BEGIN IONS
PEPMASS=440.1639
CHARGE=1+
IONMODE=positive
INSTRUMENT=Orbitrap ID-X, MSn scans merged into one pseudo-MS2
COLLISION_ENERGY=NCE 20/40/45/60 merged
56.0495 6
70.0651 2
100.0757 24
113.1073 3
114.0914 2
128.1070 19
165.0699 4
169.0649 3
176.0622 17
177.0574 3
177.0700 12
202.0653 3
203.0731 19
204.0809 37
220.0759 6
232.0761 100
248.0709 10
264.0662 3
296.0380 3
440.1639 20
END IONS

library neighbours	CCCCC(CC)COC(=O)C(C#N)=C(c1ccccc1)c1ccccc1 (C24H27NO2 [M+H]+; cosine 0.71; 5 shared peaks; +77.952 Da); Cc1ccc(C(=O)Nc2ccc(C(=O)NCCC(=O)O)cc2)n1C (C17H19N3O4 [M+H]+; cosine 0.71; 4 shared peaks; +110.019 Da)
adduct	[M+H]+
neutral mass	439.1566
formula	C23H25N3O4S
fragments	232.0761 C16H10NO+; 204.0809 C15H10N+; 100.0757 C5H10NO+
diagnostic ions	100.0757 = methylene-morpholinium
rdbe	13
groups	tertiary amine; sulfonamide; benzene ring; pyridine; morpholine
smiles	O1CCN(CCCNS(=O)(=O)c2ccc3c(c2)Cc2c-3[nH]c(=O)c3ccccc23)CC1
